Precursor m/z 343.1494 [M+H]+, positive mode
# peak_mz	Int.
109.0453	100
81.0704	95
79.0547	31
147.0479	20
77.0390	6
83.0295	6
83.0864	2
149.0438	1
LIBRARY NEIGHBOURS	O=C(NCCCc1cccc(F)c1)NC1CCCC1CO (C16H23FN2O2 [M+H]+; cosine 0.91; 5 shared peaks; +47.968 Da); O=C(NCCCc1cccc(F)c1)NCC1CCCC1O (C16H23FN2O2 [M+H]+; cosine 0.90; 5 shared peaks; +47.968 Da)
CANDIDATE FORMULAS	C13H24F2N2O4S (-1.1 ppm), C16H23FN2O3S (+2.3 ppm), C16H18N6O3 (-5.6 ppm); 63 CHNOPSFCl formulas within 10 ppm
FORMULA	C16H23FN2O3S
FRAGMENTS	147.0479 C6H11O2S+, 109.0453 C7H6F+, 81.0704 C6H9+, 79.0547 C6H7+, 77.0390 C6H5+
SMILES	CC(Cc1ccc(F)cc1)NC(=O)NCC1CCS(=O)(=O)CC1
INSTRUMENT	Bruker timsTOF Pro 2
COLLISION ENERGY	60 eV
CCS	174.4
